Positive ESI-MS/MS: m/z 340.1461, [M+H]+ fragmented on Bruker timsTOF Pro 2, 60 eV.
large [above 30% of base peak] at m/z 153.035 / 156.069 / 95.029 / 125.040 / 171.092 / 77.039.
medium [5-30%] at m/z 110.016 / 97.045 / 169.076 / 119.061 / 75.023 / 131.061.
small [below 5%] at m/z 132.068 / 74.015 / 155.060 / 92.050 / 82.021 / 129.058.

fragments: 171.092 C11H11N2+; 169.076 C11H9N2+; 156.069 C10H8N2+; 153.035 C8H6FO2+; 125.040 C7H6FO+; 97.045 C6H6F+; 95.029 C6H4F+; 77.039 C6H5+
formula: C19H18FN3O2
rdbe: 12
smiles: COc1ccc(C(=O)N2CCCC2c2nc3ccccc3[nH]2)cc1F
